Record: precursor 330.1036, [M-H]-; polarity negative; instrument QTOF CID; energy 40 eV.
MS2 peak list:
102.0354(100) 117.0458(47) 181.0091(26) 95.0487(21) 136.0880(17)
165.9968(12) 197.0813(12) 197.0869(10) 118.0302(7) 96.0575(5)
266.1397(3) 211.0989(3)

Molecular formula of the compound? C15H17N5O2S
Elucidated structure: Cc1nc(C2CCCN(S(=O)(=O)c3ccccc3C#N)C2)n[nH]1
